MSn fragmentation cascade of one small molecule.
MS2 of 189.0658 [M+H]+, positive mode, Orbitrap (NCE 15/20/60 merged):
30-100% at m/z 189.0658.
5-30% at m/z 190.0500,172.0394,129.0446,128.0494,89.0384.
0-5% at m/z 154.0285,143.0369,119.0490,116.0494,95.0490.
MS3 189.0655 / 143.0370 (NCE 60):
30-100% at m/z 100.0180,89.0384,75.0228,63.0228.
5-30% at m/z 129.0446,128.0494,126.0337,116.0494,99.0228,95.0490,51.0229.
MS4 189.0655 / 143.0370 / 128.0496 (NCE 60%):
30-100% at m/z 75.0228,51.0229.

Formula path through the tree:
C10H9N2O2+, minus CH4NO gives C9H5NO+
Question: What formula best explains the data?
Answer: C10H8N2O2
Question: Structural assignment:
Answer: Nc1nccc2cc(C(=O)O)ccc12
Question: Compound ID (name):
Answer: 1-aminoisoquinoline-6-carboxylic acid
